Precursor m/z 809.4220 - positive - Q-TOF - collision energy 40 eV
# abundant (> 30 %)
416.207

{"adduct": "[2M+Na]+", "formula": "C22H27N5O2", "fragments": "416.207 C22H27N5NaO2+", "rdbe": "12"}
